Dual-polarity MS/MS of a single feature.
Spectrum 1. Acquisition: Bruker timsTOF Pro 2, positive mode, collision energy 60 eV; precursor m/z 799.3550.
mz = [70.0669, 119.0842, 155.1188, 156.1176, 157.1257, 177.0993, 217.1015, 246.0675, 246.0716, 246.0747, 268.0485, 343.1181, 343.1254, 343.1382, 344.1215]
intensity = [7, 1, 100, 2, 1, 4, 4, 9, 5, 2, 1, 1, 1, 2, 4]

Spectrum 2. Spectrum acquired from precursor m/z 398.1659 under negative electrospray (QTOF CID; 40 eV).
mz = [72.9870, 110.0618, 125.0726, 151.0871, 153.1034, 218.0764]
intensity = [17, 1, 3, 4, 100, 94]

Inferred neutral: 399.1739 from 799.3550 as [2M+H]+, 399.1732 from 398.1659 as [M-H]-
formula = C20H25N5O2S
fragments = from the [M-H]- precursor, 218.0764 C11H12N3S-; 153.1034 C8H13N2O-; 151.0871 C8H11N2O-; 125.0726 C6H9N2O-
name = N2-cyclopropyl-N1-[5-(2-phenylpropan-2-yl)-1,3,4-thiadiazol-2-yl]pyrrolidine-1,2-dicarboxamide
smiles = CC(C)(c1ccccc1)c1nnc(NC(=O)N2CCCC2C(=O)NC2CC2)s1
